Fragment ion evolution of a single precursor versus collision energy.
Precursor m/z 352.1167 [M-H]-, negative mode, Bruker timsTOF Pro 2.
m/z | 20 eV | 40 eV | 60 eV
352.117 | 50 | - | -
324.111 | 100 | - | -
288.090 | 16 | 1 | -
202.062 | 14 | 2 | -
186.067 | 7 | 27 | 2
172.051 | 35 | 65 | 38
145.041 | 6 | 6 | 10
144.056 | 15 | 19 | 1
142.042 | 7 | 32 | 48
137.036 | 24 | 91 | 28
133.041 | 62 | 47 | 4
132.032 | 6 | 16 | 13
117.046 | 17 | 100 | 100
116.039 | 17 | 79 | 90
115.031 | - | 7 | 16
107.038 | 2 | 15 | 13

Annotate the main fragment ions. 288.090 C16H10N5O-, 172.051 C9H6N3O-, 145.041 C8H5N2O-, 144.056 C8H6N3-, 137.036 C6H5N2O2-, 133.041 C7H5N2O-, 117.046 C7H5N2-, 116.039 C7H4N2-
Which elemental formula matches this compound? C16H15N7O3
Predicted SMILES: O=C(NCCNc1ccccc1[N+](=O)[O-])c1cccc(-n2cnnn2)c1
